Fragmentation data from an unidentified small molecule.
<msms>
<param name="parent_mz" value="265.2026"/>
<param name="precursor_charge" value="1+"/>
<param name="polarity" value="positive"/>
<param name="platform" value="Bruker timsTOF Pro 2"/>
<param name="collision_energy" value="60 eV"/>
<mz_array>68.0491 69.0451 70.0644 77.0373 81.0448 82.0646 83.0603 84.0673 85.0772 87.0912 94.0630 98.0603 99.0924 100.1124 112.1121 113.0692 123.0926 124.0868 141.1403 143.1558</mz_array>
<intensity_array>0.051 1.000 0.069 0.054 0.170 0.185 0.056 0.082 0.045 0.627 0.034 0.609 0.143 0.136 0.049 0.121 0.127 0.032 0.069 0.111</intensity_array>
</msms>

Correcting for [M+H]+, the parent compound comes out at 265.2026 - 1.0073 = 264.1953 Da.
Tolerance 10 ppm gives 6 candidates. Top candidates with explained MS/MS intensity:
C14H24N4O +1.2 ppm, 94%
C11H25FN4O2 -3.1 ppm, 36%
C7H21FN10 +7.0 ppm, 84%
With C14H24N4O, the peak at m/z 143.1558 becomes C8H19N2+; with C7H21FN10 it stays unassigned.
C14H24N4O accounts for the largest share of fragment intensity and is selected (+1.2 ppm, RDBE 5).
Explained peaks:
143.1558 C8H19N2+, loss of C6H6N2O
123.0926 C7H11N2+, loss of C7H14N2O
100.1124 C6H14N+, loss of C8H11N3O
99.0924 C5H11N2+, loss of C9H14N2O
98.0603 C5H8NO+, loss of C9H17N3
87.0912 C4H11N2+, loss of C10H14N2O
82.0646 C5H8N+, loss of C9H17N3O
81.0448 C4H5N2+, loss of C10H20N2O
69.0451 C3H5N2+, loss of C11H20N2O
Possible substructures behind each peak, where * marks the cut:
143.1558 *N1CCN(CC(C)C)CC1
99.0924 *CN1CCN(*)CC1
87.0912 *N1CCN(*)CC1
81.0448 *Cn1cccn1
The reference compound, CC(C)CN1CCN(C(=O)CCn2cccn2)CC1, has the formula C14H24N4O.
